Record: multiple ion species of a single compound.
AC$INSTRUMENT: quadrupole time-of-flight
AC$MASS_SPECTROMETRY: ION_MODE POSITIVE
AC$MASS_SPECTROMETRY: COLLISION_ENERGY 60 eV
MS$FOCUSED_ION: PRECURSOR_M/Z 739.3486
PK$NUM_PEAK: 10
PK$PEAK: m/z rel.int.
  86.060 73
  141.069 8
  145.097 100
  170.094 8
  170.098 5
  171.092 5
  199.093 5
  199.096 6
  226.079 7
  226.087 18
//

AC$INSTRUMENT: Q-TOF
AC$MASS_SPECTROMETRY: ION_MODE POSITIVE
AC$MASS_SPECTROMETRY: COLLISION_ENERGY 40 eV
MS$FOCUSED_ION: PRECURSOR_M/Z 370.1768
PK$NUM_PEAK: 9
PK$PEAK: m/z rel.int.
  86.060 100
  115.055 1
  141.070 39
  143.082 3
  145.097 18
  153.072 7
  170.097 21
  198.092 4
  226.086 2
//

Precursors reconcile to 369.1707 from 739.3486 as [2M+H]+; 369.1695 from 370.1768 as [M+H]+.
{"formula": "C20H23N3O4", "fragments": "from the [M+H]+ precursor, 170.097 C12H12N+; 153.072 C12H9+; 145.097 C6H13N2O2+; 141.070 C11H9+; 86.060 C4H8NO+", "smiles": "CNC(=O)C1COCCN1C(=O)CNC(=O)Cc1cccc2ccccc12"}
